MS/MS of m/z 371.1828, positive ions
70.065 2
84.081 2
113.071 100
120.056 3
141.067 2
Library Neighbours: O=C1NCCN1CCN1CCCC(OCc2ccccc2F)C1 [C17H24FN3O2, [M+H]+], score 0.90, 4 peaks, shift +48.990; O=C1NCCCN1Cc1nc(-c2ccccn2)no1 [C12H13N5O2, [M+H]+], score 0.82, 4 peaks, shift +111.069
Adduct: [M+H]+
Formula: C18H22N6O3
Fragments: 120.056 C6H6N3+, 113.071 C5H9N2O+
Smiles: O=C(CN1CCCNC1=O)N1CCC(c2nc(-c3ccccn3)no2)CC1
Name: 1-(2-oxo-2-{4-[3-(pyridin-2-yl)-1,2,4-oxadiazol-5-yl]piperidin-1-yl}ethyl)-1,3-diazinan-2-one
Instrument: Bruker timsTOF Pro 2
Collision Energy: 60 eV
Ccs: 179.9
